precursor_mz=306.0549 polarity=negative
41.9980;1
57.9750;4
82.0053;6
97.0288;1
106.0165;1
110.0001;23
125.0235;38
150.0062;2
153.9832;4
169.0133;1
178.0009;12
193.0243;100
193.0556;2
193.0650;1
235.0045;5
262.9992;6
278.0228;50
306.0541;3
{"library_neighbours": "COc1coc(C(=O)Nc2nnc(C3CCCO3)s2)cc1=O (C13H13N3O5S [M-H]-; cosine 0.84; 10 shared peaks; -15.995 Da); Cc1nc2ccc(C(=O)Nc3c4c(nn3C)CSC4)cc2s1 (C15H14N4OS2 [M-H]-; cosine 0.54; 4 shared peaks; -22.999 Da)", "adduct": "[M-H]-", "formula": "C13H13N3O4S", "fragments": "278.0228 C11H8N3O4S-, 262.9992 C10H5N3O4S-, 125.0235 C6H5O3-", "neutral_losses": "C2H4 (ethylene) to 278.0228", "smiles": "COc1coc(C(=O)Nc2nnc(C3CCC3)s2)cc1=O", "instrument": "Orbitrap ID-X", "collision_energy": "NCE 45%"}
